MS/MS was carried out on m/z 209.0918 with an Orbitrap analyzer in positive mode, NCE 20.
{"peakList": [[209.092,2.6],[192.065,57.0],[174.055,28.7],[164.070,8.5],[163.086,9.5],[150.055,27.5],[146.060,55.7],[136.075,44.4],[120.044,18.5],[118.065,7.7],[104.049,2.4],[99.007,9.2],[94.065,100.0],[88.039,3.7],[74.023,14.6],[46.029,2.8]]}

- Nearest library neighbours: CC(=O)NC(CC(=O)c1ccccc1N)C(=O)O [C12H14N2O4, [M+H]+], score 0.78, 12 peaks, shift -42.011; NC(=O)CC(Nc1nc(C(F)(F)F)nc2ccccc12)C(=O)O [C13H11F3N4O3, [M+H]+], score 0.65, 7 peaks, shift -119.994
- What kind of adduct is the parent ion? [M+H]+
- Exact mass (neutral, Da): 208.0848
- Which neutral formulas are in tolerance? C8H14F2N2S (-0.3 ppm), C10H12N2O3 (-1.3 ppm), C5H13ClN6O (+2.8 ppm)
- Molecular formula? C10H12N2O3
- Composition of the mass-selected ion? C10H13N2O3+
- Double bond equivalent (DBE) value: 6
- Structural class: Organooxygen compounds / Carbonyl compounds
- In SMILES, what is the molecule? Nc1ccccc1C(=O)CC(N)C(=O)O
- Best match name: kynurenine
- In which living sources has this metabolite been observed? Homo sapiens
